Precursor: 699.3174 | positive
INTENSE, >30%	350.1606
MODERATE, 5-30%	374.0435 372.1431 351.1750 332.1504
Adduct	[2M+H]+
Formula	C19H19N5O2
Smiles	O=C(Nc1ccc2c(c1)CCC(=O)N2CC1(CC#N)CC1)c1cn[nH]c1
Instrument	Bruker timsTOF Pro 2
Collision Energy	40 eV
Ccs	251.3
